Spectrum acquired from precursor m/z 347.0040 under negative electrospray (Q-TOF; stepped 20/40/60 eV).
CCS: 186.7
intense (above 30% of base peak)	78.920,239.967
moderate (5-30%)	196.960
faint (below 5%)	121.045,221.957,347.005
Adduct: [M-H]-
Precursor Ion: C15H12BrN2O3-
Formula: C15H13BrN2O3
Rdbe: 10
Smiles: O=C(NCc1ccc(O)nc1)C1Cc2cc(Br)ccc2O1
